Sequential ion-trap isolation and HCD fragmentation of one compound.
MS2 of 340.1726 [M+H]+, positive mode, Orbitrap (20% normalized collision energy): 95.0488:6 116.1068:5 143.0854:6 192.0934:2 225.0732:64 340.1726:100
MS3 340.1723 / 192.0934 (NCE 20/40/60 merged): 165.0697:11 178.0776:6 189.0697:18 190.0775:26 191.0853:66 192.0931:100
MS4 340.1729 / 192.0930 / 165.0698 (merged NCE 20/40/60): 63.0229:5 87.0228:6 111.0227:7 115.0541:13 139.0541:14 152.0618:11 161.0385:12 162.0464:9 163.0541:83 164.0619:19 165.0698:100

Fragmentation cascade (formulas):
C21H26NOS+, minus C6H14NOS gives C15H12+, minus C2H3 gives C13H9+
{"formula": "C21H25NOS", "smiles": "Cc1ccc2c(c1)C(OC1CCN(C)CC1)c1ccccc1CS2"}
